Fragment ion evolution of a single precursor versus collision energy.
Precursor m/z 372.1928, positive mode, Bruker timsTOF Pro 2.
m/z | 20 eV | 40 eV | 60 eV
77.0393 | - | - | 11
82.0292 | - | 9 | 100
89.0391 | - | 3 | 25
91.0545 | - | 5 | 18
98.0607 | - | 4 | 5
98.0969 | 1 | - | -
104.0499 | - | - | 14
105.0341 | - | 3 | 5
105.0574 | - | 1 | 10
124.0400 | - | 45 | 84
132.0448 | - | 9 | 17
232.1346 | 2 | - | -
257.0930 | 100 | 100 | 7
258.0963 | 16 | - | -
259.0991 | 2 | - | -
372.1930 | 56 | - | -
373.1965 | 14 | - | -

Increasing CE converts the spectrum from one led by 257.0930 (C14H13N2O3+) to one led by 82.0292 (C4H4NO+).
1. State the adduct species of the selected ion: [M+H]+
2. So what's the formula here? C20H25N3O4
3. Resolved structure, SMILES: Cc1noc(C)c1C(=O)NCc1ccc(C(=O)N2CC(C)OC(C)C2)cc1
